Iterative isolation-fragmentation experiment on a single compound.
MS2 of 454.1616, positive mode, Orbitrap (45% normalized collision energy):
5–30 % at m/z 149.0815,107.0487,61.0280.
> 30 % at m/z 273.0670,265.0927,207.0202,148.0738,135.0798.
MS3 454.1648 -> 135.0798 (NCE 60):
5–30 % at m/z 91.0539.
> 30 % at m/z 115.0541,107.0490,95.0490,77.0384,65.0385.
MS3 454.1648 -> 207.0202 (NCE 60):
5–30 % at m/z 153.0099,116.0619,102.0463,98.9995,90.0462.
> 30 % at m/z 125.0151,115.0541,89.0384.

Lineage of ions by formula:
C22H29ClNO7+ -(C13H18ClNO6)-> C9H11O+
C22H29ClNO7+ -(C11H21NO5)-> C11H8ClO2+
Selected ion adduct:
[M+NH4]+
Based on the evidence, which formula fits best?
C22H25ClO7
Which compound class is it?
Benzenoids > Benzene and substituted derivatives > Diphenylmethanes
Which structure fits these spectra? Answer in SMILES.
CCOc1ccc(Cc2cc(C34OCC(CO)(O3)C(O)C(O)C4O)ccc2Cl)cc1
Molecule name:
Ertugliflozin
